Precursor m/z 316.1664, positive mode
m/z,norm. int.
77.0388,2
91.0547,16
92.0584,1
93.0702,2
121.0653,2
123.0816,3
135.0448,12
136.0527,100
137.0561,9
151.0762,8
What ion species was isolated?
[M+H]+
Formula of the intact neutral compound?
C17H21N3O3
Proposed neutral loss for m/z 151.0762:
C8H11N3O
Which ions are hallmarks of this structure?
91.0547 = benzyl/tropylium
Q: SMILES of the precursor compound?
COc1cccc(Cn2nccc2NC(=O)C2CCC2)c1OC
MS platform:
Bruker timsTOF Pro 2
Collision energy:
40 eV
Collision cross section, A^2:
177.6
